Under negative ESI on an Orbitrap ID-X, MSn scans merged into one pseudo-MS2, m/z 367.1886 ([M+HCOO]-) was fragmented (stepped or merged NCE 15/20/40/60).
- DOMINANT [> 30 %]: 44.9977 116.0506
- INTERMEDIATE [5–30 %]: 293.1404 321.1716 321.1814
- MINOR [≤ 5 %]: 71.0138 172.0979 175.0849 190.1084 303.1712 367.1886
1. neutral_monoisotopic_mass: 322.1893
2. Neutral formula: C17H26N2O4
3. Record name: 1-[(2-HYDROXY-3-METHOXYPROPYL)(2-HYDROXYETHYL)AMINO]-3-(1H-INDOL-1-YL)PROPAN-2-OL
4. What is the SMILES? COCC(O)CN(CCO)CC(O)Cn1ccc2ccccc21
